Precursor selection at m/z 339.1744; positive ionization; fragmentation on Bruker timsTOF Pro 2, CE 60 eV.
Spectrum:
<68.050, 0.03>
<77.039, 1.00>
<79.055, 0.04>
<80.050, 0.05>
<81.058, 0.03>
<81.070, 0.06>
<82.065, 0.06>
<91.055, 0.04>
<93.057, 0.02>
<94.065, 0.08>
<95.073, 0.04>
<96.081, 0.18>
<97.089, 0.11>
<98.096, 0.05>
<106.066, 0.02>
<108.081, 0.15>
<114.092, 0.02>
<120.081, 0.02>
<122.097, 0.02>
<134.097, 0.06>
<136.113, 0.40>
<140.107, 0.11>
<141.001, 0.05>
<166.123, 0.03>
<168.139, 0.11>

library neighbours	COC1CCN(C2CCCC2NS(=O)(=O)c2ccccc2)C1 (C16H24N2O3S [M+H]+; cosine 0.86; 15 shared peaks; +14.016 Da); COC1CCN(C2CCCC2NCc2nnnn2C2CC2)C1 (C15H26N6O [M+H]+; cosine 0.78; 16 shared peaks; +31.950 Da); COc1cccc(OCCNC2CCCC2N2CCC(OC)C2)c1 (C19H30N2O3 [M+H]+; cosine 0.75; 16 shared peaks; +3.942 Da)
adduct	[M+H]+
neutral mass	338.1664
candidate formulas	C17H26N2O3S (+2.1 ppm), C19H27ClO3 (+6.7 ppm), C13H28ClN4O2P (+9.7 ppm), C16H25F3O4 (-10.0 ppm); 44 CHNOPSFCl formulas within 10 ppm
formula	C17H26N2O3S
smiles	COC1CCN(C2CCCC2N(C)S(=O)(=O)c2ccccc2)C1
